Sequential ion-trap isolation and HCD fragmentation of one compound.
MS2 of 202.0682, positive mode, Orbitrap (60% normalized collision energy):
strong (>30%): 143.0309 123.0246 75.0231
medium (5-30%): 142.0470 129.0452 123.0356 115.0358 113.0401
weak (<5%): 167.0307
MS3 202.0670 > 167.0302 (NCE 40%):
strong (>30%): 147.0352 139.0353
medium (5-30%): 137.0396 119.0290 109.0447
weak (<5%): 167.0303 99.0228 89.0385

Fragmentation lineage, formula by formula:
C9H10F2NO2+ -(H5NO)-> C9H5F2O+
- Ionized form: [M+H]+
- Molecular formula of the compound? C9H9F2NO2
- Resolved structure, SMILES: NC(CC(=O)O)c1c(F)cccc1F
